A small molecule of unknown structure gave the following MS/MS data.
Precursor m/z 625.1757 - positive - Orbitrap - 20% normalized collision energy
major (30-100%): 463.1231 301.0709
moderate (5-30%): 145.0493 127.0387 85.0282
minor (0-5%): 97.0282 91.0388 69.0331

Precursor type [M+H]+; M(neutral) = 625.1757 - 1.0073 = 624.1684 Da.
533 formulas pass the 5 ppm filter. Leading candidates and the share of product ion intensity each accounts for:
C28H31F2N2O10P 0.0 ppm, 100%
C22H33FN6O10S2 +0.1 ppm, 100%
C26H28N10O5S2 -0.2 ppm, 100%
C29H31ClF2N2O9 -0.3 ppm, 100%
C28H32O16 -1.0 ppm, 100%
Candidate C28H32O16 preferred (-1.0 ppm, RDBE 13); candidates such as C26H28N10O5S2 achieve the same coverage only with more heteroatom kinds.
Assign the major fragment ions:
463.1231 C22H23O11+, loss of an anhydrohexose (C6H10O5)
301.0709 C16H13O6+, loss of C12H20O10
145.0493 C6H9O4+, loss of C22H24O12
127.0387 C6H7O3+, loss of C22H26O13
85.0282 C4H5O2+, loss of C24H28O14
Fragment-to-structure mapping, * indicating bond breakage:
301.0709 *Oc1ccc(-c2oc3cc(OC)cc(O)c3c(=O)c2O*)cc1
Conclusion: Complanatuside, C28H32O16, COc1cc(O)c2c(=O)c(OC3OC(CO)C(O)C(O)C3O)c(-c3ccc(OC4OC(CO)C(O)C(O)C4O)cc3)oc2c1.
To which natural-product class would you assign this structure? Shikimates and Phenylpropanoids; Flavonoids
